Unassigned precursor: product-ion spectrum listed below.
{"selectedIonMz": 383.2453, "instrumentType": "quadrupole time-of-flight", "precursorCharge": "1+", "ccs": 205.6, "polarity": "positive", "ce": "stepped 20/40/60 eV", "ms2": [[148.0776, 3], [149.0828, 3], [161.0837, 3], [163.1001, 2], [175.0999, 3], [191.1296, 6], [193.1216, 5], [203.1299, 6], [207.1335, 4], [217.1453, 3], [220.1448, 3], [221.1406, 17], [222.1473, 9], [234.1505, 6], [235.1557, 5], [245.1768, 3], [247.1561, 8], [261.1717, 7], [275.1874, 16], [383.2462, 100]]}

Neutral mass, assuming [M+H]+: 383.2453 - 1.0073 = 382.2380 Da.
Neutral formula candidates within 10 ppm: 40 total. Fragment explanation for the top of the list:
C19H31FN4O3 0.0 ppm, 97%
C15H30N10S +1.2 ppm, 97%
C22H30N4O2 +3.0 ppm, 97%
C17H31ClN8 +5.2 ppm, 97%
C19H34N4O2S -5.8 ppm, 97%
NOTE: C22H30N4O2 and C15H30N10S tie on coverage -> reporting C22H30N4O2 (+3.0 ppm, RDBE 10)
Which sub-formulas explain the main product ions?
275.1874 C15H23N4O+, loss of C7H8O
261.1717 C14H21N4O+, loss of C8H10O
247.1561 C13H19N4O+, loss of C9H12O
235.1557 C12H19N4O+, loss of C10H12O
221.1406 C11H17N4O+, loss of C11H14O
203.1299 C11H15N4+, loss of C11H16O2
191.1296 C10H15N4+, loss of C12H16O2
Annotation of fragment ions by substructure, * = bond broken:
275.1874 *C1CCN(c2cc(N3CCCC(CO)C3)ncn2)CC1
Candidate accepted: c1(N2CCCC(CO)C2)cc(N2CCC(Oc3ccc(C)cc3)CC2)ncn1, C22H30N4O2.
